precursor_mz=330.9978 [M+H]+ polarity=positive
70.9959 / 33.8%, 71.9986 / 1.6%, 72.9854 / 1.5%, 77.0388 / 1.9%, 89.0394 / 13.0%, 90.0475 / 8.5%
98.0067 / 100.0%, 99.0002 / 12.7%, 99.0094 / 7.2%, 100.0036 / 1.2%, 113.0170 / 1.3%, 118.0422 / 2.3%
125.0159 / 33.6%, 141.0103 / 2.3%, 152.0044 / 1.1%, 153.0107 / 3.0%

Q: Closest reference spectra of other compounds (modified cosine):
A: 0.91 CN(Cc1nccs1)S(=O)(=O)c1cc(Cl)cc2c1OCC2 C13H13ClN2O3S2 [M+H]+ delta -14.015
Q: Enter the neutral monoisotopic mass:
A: 329.9900
Q: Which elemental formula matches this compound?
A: C12H11ClN2O3S2
Q: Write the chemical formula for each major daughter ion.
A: 125.0159 C7H6Cl+; 99.0002 C5H4Cl+; 98.0067 C4H4NS+; 90.0475 C7H6+; 89.0394 C7H5+
Q: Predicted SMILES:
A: O=S(=O)(NCc1cscn1)c1cc(Cl)cc2c1OCC2
Q: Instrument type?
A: Bruker timsTOF Pro 2
Q: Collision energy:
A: 60 eV
Q: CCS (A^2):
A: 173.0
